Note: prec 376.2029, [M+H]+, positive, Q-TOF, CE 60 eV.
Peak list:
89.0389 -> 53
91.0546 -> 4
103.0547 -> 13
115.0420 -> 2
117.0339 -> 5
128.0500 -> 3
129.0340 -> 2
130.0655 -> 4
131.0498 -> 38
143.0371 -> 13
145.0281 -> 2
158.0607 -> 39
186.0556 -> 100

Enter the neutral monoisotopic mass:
375.1947
Formula, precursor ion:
C23H26N3O2+
Write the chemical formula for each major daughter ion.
186.0556 C11H8NO2+, 158.0607 C10H8NO+, 89.0389 C7H5+
Fragment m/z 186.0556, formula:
C11H8NO2+
m/z 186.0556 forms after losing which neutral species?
C12H18N2
Do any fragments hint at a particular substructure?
91.0546 = benzyl/tropylium
Composition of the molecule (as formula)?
C23H25N3O2
Calc. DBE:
13
Q: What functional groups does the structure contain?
amide; tertiary amine; benzene ring; pyridine
Predicted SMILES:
Cn1cc(C(=O)N2CCCN(Cc3ccccc3)CC2)c2ccccc2c1=O
